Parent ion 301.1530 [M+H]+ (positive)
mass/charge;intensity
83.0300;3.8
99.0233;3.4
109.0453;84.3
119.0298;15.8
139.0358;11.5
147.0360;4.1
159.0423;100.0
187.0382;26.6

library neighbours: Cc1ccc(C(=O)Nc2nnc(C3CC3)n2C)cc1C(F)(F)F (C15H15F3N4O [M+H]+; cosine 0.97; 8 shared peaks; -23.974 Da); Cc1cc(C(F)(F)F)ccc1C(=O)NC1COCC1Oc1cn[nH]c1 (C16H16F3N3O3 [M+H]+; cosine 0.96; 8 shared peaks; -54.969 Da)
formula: C15H19F3N2O
rdbe: 6
smiles: Cc1ccc(C(=O)N(C)C2(CN)CCC2)cc1C(F)(F)F
instrument: Bruker timsTOF Pro 2
collision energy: 60 eV
ccs: 171.9
